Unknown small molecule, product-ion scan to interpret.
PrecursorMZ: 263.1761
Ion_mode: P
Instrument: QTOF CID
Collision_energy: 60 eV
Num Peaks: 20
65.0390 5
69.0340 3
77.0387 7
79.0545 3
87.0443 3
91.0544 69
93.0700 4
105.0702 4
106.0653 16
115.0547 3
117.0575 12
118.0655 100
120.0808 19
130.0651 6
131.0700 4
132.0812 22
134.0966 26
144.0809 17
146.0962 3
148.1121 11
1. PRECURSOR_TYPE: [M+H]+
2. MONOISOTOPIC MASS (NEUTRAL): 262.1681
3. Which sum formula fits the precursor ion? C15H23N2O2+
4. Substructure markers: 91.0544 = benzyl/tropylium, 77.0387 = phenyl
5. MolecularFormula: C15H22N2O2
6. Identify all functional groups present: carboxylic acid, tertiary amine, aniline nitrogen, benzene ring
7. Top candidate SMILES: CC1CN(C)c2ccccc2CN1CCCC(=O)O
